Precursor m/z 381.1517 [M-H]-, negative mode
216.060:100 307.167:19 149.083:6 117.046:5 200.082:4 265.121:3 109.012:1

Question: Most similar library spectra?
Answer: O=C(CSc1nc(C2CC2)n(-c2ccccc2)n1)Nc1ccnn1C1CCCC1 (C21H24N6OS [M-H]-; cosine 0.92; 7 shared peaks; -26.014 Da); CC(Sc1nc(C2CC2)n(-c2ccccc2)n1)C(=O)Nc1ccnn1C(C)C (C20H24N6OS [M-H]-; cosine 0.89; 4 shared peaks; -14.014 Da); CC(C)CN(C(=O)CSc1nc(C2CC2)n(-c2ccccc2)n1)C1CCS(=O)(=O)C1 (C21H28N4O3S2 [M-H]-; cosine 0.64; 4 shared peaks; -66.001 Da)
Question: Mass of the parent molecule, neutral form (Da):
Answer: 382.1576
Question: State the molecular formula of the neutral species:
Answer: C19H22N6OS
Question: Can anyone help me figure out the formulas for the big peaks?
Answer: 216.060 C11H10N3S-
Question: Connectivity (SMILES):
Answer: CC(C)n1nccc1NC(=O)CSc1nc(C2CC2)n(-c2ccccc2)n1
Question: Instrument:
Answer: Bruker timsTOF Pro 2
Question: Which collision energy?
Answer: 40 eV
Question: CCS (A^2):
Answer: 199.6
